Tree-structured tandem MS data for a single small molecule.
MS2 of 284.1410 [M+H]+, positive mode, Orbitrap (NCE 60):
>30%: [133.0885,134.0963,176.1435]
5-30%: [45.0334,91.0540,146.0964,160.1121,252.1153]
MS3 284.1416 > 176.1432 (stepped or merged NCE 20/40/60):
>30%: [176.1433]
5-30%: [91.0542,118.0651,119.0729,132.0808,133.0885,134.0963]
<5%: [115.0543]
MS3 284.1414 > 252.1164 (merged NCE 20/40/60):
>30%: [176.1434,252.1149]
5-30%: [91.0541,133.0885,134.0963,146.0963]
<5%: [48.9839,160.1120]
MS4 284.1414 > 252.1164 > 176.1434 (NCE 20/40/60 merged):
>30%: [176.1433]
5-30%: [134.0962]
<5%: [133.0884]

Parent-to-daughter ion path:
C15H23ClNO2+ -(C3H5ClO2)-> C12H18N+
C15H23ClNO2+ -(CH4O)-> C14H19ClNO+ -(C2HClO)-> C12H18N+
{"formula": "C15H22ClNO2", "smiles": "CCc1cccc(C)c1N(C(=O)CCl)C(C)COC", "name": "Metolachlor"}
